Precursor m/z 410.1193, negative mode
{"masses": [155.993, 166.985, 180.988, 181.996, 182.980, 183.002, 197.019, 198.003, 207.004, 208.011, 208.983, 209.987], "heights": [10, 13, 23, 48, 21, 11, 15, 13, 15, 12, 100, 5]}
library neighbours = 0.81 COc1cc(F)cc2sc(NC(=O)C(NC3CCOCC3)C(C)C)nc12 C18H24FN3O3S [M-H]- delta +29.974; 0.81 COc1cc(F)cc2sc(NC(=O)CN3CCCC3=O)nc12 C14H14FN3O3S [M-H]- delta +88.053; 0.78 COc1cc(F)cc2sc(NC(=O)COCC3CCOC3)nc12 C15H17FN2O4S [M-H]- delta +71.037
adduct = [M-H]-
candidate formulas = C18H22FN3O5S (+0.4 ppm), C13H25F4N3O3S2 (-1.9 ppm), C14H23F6N3S2 (+6.9 ppm), C10H22F4N7O2PS (+8.8 ppm), C15H18FN7O6 (-9.0 ppm); 175 CHNOPSFCl formulas within 10 ppm
formula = C18H22FN3O5S
smiles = COc1cc(F)cc2sc(NC(=O)C3COCCN3C(=O)OC(C)(C)C)nc12
instrument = Bruker timsTOF Pro 2
collision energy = 60 eV
ccs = 197.7
